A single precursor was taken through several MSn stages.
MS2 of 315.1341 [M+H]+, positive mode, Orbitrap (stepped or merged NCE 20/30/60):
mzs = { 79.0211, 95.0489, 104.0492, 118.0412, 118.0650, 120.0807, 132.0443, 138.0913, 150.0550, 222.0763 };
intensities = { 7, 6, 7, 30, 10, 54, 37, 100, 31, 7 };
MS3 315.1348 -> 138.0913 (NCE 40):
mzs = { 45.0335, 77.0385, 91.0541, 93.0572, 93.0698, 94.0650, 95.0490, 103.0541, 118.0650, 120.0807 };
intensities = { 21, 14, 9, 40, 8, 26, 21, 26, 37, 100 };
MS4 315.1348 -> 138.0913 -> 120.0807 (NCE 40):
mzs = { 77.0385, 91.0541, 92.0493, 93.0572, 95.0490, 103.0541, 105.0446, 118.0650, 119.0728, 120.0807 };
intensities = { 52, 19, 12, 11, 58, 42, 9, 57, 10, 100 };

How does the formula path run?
C17H19N2O4+ -(C9H7NO3)-> C8H12NO+ -(H2O)-> C8H10N+
Neutral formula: C17H18N2O4. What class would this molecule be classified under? Benzenoids > Benzene and substituted derivatives > Phenylacetamides. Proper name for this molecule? HPOB. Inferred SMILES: O=C(NO)c1ccc(CC(=O)N(CCO)c2ccccc2)cc1.
